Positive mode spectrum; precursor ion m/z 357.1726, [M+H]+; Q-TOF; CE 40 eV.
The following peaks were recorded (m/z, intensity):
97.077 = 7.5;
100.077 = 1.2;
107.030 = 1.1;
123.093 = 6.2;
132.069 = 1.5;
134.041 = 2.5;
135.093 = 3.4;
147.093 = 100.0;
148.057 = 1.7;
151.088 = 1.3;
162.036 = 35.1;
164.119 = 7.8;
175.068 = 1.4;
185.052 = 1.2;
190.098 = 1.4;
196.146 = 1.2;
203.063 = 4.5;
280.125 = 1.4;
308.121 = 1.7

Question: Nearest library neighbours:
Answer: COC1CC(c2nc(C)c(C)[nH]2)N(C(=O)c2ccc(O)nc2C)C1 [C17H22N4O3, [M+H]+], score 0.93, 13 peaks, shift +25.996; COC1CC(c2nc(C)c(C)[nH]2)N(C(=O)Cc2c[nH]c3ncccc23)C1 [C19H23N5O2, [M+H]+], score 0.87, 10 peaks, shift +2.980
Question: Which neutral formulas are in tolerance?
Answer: C12H21FN10S (-0.6 ppm), C19H21FN4O2 (+1.3 ppm), C16H25ClF4N2 (+3.0 ppm), C9H22F2N10OS (-3.8 ppm); 61 CHNOPSFCl formulas within 10 ppm
Question: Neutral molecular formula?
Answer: C19H21FN4O2
Question: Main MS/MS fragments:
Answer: 203.063 C11H8FN2O+; 162.036 C9H5FNO+; 97.077 C5H9N2+
Question: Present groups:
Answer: amide, methoxy, benzene ring, indole, pyrrolidine, imidazole, aryl fluoride
Question: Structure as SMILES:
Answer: COC1CC(c2nc(C)c(C)[nH]2)N(C(=O)c2cc3c(F)cccc3[nH]2)C1
Question: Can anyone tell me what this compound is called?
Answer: 2-[(2S,4R)-2-(4,5-dimethyl-1H-imidazol-2-yl)-4-methoxypyrrolidine-1-carbonyl]-4-fluoro-1H-indole
